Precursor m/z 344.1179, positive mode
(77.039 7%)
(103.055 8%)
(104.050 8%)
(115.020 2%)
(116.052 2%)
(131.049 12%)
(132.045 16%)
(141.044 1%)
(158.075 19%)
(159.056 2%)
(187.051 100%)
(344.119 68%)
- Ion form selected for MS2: [M+H]+
- Formula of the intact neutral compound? C16H17N5O2S
- Write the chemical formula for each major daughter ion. 187.051 C10H7N2O2+, 158.075 C6H12N3S+, 77.039 C6H5+
- Key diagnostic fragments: 77.039 = phenyl
- Annotated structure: CC(C)Cc1nnc(NC(=O)c2cc(-c3ccccc3O)n[nH]2)s1
- Instrument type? Bruker timsTOF Pro 2
- Energy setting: 20/40/60 eV combined
- Collision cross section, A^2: 185.1
